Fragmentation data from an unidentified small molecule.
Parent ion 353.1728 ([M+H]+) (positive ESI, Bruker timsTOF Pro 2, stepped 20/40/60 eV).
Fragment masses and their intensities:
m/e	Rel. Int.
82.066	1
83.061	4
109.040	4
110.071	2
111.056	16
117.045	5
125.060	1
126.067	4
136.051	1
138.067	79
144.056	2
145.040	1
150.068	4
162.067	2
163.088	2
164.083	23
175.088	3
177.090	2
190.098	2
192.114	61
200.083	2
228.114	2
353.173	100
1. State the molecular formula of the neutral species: C18H20N6O2
2. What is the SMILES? Cc1nc(C(=O)NC2CCN(c3nccn(C)c3=O)CC2)ccc1C#N
